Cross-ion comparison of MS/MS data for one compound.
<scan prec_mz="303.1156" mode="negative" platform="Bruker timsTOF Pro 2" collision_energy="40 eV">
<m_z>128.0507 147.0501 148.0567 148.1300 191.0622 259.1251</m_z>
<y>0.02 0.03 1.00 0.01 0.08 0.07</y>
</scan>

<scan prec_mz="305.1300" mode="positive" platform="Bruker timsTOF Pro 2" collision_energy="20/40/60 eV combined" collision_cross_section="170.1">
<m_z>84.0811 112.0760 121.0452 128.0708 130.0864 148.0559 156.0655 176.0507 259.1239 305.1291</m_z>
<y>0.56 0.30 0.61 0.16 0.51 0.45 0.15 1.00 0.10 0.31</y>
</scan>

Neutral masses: 304.1229 from 303.1156 as [M-H]-; 304.1227 from 305.1300 as [M+H]+.
Write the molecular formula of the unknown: C16H17FN2O3. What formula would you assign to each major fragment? from the [M-H]- precursor, 259.1251 C15H16FN2O-; 191.0622 C10H8FN2O-; 148.0567 C9H7FN-; 147.0501 C9H6FN-. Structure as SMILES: Fc1ccc(C)c2cc(C(=O)N3CCC(C)(C(=O)O)C3)[nH]c12. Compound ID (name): 1-(7-fluoro-4-methyl-1H-indole-2-carbonyl)-3-methylpyrrolidine-3-carboxylic acid.
